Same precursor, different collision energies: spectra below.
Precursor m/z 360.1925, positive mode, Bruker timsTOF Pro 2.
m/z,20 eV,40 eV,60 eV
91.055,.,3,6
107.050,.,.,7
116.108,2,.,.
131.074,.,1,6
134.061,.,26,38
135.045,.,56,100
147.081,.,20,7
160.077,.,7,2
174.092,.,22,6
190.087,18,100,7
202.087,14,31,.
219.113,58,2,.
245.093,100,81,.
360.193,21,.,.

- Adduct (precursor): [M+H]+
- Assign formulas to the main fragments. 245.093 C13H13N2O3+, 219.113 C12H15N2O2+, 202.087 C12H12NO2+, 190.087 C11H12NO2+, 174.092 C11H12NO+, 134.061 C8H8NO+
- Formula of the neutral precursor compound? C19H25N3O4
- What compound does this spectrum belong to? 1-(4-hydroxycyclohexyl)-3-{2-[2-(4-methoxyphenyl)-1,3-oxazol-4-yl]ethyl}urea
- Structure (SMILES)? c1cc(OC)ccc1-c1nc(CCNC(=O)NC2CCC(O)CC2)co1
